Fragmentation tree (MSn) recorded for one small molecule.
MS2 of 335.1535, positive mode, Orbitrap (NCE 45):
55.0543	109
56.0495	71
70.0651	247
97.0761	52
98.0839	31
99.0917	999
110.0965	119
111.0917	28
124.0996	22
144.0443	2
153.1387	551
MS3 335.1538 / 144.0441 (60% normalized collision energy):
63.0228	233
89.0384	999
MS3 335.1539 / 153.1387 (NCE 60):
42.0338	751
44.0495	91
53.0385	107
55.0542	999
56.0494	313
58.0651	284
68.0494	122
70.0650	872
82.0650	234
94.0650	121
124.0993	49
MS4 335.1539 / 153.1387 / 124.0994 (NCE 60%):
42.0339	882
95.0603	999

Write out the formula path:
C16H23N4O2S+, minus C7H6N2O2S gives C9H17N2+, minus C2H5 gives C7H12N2+
Adduct	[M+H]+
Formula	C16H22N4O2S
Smiles	O=S1(=O)N=C(CN2CCN(CC3CC3)CC2)Nc2ccccc21
